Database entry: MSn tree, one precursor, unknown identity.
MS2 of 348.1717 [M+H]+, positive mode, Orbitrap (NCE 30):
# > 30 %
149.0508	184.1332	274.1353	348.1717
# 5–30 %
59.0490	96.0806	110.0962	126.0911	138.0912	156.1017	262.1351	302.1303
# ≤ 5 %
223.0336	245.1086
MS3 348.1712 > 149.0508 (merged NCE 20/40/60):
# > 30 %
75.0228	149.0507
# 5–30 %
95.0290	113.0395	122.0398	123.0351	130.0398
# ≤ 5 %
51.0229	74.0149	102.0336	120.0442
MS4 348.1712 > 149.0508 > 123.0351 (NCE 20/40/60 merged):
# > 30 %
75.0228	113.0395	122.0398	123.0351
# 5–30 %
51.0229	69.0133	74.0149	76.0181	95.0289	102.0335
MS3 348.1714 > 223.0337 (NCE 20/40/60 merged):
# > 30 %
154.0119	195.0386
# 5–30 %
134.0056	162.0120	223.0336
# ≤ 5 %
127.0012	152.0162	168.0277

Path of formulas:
C18H23FN3O3+ -(C10H17NO3)-> C8H6FN2+ -(C2H2)-> C6H4FN2+
Formula	C18H22FN3O3
Smiles	CCOCC(=O)N1CCCC(Cc2nc(-c3ccccc3F)no2)C1
